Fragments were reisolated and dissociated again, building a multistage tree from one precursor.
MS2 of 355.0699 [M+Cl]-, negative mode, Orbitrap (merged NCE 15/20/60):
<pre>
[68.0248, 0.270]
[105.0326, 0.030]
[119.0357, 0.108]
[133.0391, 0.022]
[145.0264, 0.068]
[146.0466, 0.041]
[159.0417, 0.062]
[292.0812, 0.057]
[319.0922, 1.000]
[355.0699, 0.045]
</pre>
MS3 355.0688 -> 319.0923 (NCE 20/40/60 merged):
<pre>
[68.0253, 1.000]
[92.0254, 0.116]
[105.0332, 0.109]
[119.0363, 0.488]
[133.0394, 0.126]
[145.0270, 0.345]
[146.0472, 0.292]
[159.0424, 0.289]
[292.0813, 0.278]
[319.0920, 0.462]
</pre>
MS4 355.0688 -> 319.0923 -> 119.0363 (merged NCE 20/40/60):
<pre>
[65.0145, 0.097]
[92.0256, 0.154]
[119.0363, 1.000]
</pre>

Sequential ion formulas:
C14H11ClF3N6- -(ClH)-> C14H10F3N6-
FORMULA: C14H11F3N6
SMILES: FC(F)(F)c1cccc(CNc2cc(-n3cncn3)ncn2)c1
NAME: 6-(1H-1,2,4-triazol-1-yl)-N-{[3-(trifluoromethyl)phenyl]methyl}pyrimidin-4-amine
